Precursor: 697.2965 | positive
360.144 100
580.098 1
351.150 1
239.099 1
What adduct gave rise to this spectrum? [2M+Na]+
Which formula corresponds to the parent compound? C18H19N5O2
Precursor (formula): C36H38N10NaO4+
Annotate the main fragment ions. 360.144 C18H19N5NaO2+
MS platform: Bruker timsTOF Pro 2
CE: 20 eV
CCS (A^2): 249.8
